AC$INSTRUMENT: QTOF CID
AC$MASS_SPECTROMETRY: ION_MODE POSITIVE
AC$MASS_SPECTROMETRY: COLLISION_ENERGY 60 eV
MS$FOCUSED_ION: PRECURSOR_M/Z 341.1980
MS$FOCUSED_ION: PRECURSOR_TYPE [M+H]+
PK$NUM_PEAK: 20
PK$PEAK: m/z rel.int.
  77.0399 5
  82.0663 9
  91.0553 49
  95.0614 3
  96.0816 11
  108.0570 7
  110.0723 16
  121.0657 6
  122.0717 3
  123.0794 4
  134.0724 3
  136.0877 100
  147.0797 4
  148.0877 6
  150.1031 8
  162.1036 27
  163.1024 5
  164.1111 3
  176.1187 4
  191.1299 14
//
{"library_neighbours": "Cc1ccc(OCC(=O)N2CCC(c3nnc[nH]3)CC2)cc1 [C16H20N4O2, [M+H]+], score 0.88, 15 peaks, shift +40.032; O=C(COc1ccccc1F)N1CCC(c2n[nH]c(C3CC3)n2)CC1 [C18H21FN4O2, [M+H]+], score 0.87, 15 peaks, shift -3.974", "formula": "C19H24N4O2", "fragments": "191.1299 C10H15N4+; 162.1036 C9H12N3+; 136.0877 C7H10N3+; 110.0723 C5H8N3+; 91.0553 C7H7+", "smiles": "Cc1cccc(OCC(=O)N2CCC(c3n[nH]c(C4CC4)n3)CC2)c1"}
